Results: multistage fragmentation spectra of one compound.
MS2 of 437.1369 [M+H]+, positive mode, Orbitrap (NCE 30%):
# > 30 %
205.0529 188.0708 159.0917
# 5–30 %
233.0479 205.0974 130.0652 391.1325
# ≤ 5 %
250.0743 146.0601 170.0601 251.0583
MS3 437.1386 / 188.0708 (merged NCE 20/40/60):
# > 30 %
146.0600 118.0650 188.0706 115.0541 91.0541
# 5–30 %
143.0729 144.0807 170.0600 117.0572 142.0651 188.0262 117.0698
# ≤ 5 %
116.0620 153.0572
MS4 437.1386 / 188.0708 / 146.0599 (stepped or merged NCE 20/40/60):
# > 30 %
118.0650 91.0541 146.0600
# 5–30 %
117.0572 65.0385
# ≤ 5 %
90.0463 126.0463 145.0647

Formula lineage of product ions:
C23H22ClN4O3+, minus C12H12ClN3O gives C11H10NO2+, minus C2H2O gives C9H8NO+
Q: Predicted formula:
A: C23H21ClN4O3
Q: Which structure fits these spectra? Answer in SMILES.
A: Cc1[nH]nc(-c2ccc(Cl)cc2)c1CC(=O)NC(Cc1c[nH]c2ccccc12)C(=O)O
